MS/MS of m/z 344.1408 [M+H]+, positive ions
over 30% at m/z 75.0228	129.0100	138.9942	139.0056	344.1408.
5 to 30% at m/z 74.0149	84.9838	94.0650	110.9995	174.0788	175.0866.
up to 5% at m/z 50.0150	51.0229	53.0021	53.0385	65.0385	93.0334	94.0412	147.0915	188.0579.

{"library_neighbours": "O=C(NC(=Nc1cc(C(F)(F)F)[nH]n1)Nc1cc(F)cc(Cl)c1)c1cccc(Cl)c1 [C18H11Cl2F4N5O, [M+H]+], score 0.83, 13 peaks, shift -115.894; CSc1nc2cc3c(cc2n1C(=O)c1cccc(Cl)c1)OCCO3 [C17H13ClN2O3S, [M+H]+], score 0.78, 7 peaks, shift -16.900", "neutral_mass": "343.1339", "candidate_formulas": "C20H22ClNO2 (-1.1 ppm), C10H22FN5O5S (+2.8 ppm), C10H25N5O4S2 (-3.7 ppm), C21H17N3O2 (+4.2 ppm), C13H18F5N3O2 (+4.7 ppm); 29 CHNOPSFCl formulas within 5 ppm", "formula": "C20H22ClNO2", "groups": "amide; benzene ring; piperidine; aryl chloride", "smiles": "O=C(c1ccc(Cl)cc1)N1CCC(CCOc2ccccc2)CC1", "instrument": "Orbitrap ID-X, MSn scans merged into one pseudo-MS2", "collision_energy": "merged NCE 20/30/40/45/60"}
